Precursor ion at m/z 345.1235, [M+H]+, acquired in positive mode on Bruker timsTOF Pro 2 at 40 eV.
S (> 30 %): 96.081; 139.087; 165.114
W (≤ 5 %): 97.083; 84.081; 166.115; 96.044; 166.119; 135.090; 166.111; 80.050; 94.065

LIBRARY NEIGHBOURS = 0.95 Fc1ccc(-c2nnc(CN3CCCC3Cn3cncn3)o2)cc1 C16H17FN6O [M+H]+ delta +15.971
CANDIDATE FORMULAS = C13H26ClFN2OS2 (+0.9 ppm), C8H19Cl2FN10 (+2.0 ppm), C16H17ClN6O (+2.9 ppm), C21H19ClF2 (+5.5 ppm), C12H23Cl2FN4O2 (-5.8 ppm); 82 CHNOPSFCl formulas within 10 ppm
FORMULA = C16H17ClN6O
PRECURSOR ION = C16H18ClN6O+
FRAGMENTS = 165.114 C8H13N4+, 96.081 C6H10N+
SMILES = c1cccc(Cl)c1-c1nnc(CN2CCCC2Cn2cncn2)o1
NAME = 2-(2-chlorophenyl)-5-({2-[(1H-1,2,4-triazol-1-yl)methyl]pyrrolidin-1-yl}methyl)-1,3,4-oxadiazole
